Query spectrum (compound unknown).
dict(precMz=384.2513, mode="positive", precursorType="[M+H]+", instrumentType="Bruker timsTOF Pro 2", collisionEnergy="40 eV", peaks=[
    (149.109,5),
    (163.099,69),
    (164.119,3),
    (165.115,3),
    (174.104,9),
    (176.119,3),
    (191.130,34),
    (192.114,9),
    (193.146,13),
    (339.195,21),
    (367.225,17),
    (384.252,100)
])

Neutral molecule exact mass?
383.2434
Can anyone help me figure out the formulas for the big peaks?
367.225 C20H27N6O+; 339.195 C18H23N6O+; 193.146 C10H17N4+; 192.114 C10H14N3O+; 191.130 C10H15N4+; 174.104 C10H12N3+; 163.099 C8H11N4+; 149.109 C9H13N2+
Write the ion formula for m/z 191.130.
C10H15N4+
Formula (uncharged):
C20H29N7O
Determine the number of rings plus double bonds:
10
Proposed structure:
Cc1nc(C(=O)N2CCC(c3ccn(C)n3)CC2)nc(N2CCC(N)C2)c1C
